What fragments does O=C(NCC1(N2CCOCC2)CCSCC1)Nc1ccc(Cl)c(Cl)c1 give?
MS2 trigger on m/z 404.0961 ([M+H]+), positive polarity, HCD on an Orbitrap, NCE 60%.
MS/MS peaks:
m/z	Intensität	Zuordnung
70.0648	7	C4H8N+
79.0538	42
85.0103	19	C4H5S+
88.0753	49	C4H10NO+
102.0368	10
113.0416	100	C6H9S+
130.0682	19	C6H12NS+
161.9870	12	C6H6Cl2N+
